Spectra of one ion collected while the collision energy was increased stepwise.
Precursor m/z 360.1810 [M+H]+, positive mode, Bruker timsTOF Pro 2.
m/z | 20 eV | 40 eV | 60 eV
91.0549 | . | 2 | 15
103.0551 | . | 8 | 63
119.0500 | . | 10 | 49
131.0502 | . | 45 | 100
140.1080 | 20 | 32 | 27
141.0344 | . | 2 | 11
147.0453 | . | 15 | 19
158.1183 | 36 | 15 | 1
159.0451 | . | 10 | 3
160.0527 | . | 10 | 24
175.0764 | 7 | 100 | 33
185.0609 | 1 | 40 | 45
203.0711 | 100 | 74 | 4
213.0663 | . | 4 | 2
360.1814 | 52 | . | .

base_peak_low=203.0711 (C12H11O3+); base_peak_high=131.0502 (C9H7O+)
MS2 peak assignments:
203.0711 C12H11O3+; 185.0609 C12H9O2+; 175.0764 C11H11O2+; 160.0527 C10H8O2+; 159.0451 C10H7O2+; 158.1183 C8H16NO2+; 147.0453 C9H7O2+; 141.0344 C10H5O+
Top-ranked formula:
C20H25NO5
Translate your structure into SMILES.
O=C(O)CCC1CCCCN1C(=O)C1CC1c1ccc2c(c1)OCCO2
Assigned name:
3-{1-[2-(2,3-dihydro-1,4-benzodioxin-6-yl)cyclopropanecarbonyl]piperidin-2-yl}propanoic acid
